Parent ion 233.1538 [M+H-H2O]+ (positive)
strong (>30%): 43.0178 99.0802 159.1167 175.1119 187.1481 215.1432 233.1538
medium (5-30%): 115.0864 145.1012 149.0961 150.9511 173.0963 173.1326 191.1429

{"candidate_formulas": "C15H22O3 (+0.8 ppm), C8H22N6OS (-2.0 ppm), C12H23FO4 (-3.8 ppm), C9H23N4O2P (+4.9 ppm); 6 CHNOPSFCl formulas within 5 ppm", "formula": "C15H22O3", "fragments": "215.1432 C15H19O+; 187.1481 C14H19+; 175.1119 C12H15O+; 159.1167 C12H15+; 99.0802 C6H11O+", "neutral_losses": "H2O (water) to 215.1432", "groups": "ketone, alcohol", "smiles": "CC1=CC(=O)C(=C(C)C)CC2C(C)(O)CCC12O", "name": "Aerugidiol", "instrument": "Orbitrap ID-X", "collision_energy": "NCE 20%"}
